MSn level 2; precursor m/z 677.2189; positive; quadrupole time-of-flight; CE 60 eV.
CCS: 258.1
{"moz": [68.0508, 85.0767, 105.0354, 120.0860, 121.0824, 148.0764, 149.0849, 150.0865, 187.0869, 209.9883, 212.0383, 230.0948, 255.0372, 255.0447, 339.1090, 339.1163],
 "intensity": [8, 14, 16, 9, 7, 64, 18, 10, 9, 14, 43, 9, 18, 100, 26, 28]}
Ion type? [2M+H]+
Uncharged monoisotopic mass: 338.1049
From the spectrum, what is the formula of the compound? C14H18N4O4S
Annotated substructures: amide; sulfonamide; benzene ring
Inferred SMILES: CCCc1nnc(NS(=O)(=O)c2ccc(C(=O)N(C)C)cc2)o1
